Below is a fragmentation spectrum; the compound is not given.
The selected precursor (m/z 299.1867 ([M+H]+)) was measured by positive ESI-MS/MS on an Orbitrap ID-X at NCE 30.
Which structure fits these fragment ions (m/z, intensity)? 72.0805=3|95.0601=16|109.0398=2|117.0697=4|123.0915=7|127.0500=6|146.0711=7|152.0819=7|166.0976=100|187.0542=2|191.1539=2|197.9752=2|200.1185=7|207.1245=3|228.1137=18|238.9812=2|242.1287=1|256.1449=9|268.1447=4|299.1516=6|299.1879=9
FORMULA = C17H22N4O
SMILES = Cc1cc(C(=O)N2CCN(C)C(Cc3ccccc3)C2)n[nH]1
